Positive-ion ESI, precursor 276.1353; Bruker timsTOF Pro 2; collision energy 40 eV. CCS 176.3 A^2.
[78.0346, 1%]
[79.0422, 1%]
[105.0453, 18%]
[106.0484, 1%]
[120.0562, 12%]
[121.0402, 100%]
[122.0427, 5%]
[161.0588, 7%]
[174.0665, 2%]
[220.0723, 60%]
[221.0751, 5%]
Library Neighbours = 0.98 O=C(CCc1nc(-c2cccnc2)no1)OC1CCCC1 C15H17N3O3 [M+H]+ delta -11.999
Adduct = [M+H]+
Neutral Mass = 275.1270
Candidate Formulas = C14H17N3O3 (+3.8 ppm), C9H18ClN7O (+6.9 ppm), C8H18N7O2P (+7.5 ppm); 17 CHNOPSFCl formulas within 10 ppm
Formula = C14H17N3O3
Fragments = 220.0723 C10H10N3O3+, 120.0562 C6H6N3+
Smiles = CC(C)(C)OC(=O)CCc1nc(-c2cccnc2)no1
